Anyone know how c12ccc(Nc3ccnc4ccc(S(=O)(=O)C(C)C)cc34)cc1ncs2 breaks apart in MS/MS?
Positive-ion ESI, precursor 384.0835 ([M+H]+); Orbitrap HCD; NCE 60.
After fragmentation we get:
# above 30% of base peak
277.0674
# 5-30%
309.0574 276.0598 [C16H10N3S+]
# below 5%
342.0370 [C16H12N3O2S2+] 278.0753 [C16H12N3S+]
